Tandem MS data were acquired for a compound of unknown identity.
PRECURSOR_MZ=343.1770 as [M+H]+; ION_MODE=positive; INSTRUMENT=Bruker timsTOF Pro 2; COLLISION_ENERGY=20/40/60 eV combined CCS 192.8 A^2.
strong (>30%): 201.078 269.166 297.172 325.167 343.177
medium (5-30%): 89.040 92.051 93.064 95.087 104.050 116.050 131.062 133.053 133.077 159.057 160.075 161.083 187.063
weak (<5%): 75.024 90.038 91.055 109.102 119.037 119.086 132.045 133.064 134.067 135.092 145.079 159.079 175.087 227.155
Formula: C18H22N4O3
Rdbe: 10
Groups: carboxylic acid, amide, benzene ring
Smiles: O=C(CC1(C(=O)O)CCCCCC1)Nc1cccc(-n2ccnn2)c1
